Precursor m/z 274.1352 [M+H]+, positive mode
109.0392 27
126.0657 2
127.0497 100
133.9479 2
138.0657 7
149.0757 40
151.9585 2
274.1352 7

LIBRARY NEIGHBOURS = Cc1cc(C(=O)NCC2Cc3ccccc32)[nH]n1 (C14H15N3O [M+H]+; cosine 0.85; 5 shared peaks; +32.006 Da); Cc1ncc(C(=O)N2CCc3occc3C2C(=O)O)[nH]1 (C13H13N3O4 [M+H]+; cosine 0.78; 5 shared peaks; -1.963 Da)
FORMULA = C15H16FN3O
FRAGMENTS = 149.0757 C10H10F+; 138.0657 C6H8N3O+; 109.0392 C5H5N2O+
SMILES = Cn1cnc(C(=O)N2CCCC2c2ccc(F)cc2)c1
INSTRUMENT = Orbitrap ID-X
COLLISION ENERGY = 30% (normalized)
